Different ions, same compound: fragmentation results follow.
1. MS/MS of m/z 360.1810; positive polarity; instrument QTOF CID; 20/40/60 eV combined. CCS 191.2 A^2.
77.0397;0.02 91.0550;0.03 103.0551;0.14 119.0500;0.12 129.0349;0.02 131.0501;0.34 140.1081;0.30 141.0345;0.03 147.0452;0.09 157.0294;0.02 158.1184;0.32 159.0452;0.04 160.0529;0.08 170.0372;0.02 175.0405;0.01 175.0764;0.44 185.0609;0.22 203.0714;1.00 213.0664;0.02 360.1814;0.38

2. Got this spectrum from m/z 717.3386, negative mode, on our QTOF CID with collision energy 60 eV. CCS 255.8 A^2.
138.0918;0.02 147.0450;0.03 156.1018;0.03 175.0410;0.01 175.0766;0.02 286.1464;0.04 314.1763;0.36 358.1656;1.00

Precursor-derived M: 359.1737 from 360.1810 as [M+H]+, 359.1729 from 717.3386 as [2M-H]-.
Formula	C20H25NO5
Fragments	from the [M+H]+ precursor, 203.0714 C12H11O3+, 175.0764 C11H11O2+, 158.1184 C8H16NO2+, 140.1081 C8H14NO+, 131.0501 C9H7O+
Smiles	C1CCC(CCC(=O)O)N(C(=O)C2CC2c2ccc3c(c2)OCCO3)C1
